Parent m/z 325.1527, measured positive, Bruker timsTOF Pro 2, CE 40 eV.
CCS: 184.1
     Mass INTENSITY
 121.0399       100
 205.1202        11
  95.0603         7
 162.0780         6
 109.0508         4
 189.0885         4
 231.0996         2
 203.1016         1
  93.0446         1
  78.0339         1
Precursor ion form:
[M+H]+
How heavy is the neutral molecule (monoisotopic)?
324.1447
Deduce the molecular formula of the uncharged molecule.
C15H16N8O
Top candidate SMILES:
O=C(Nc1cccnc1)N1CCN(c2cncc3ncnn23)CC1
